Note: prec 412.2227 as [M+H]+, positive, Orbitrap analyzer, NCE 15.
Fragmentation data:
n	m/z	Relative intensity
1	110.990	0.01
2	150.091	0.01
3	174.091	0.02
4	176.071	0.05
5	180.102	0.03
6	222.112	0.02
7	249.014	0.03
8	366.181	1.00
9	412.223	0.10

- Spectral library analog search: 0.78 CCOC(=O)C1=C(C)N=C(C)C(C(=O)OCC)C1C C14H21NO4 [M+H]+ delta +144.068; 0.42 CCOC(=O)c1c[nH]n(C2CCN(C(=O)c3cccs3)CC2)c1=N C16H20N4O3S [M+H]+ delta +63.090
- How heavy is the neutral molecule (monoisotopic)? 411.2158
- Candidate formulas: C23H29N3O4 (-0.9 ppm), C15H31ClFN7O3 (-1.6 ppm), C18H29F4N3O3 (+2.2 ppm); 39 CHNOPSFCl formulas within 5 ppm
- Formula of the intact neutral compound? C23H29N3O4
- Chemical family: Indoles and derivatives
- Any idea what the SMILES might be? CCOC(=O)c1c(C)[nH]c(CCC(=O)NCCc2c[nH]c3ccc(OC)cc23)c1C
- So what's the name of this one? ETHYL 5-(2-{[2-(5-METHOXY-1H-INDOL-3-YL)ETHYL]CARBAMOYL}ETHYL)-2,4-DIMETHYL-1H-PYRROLE-3-CARBOXYLATE
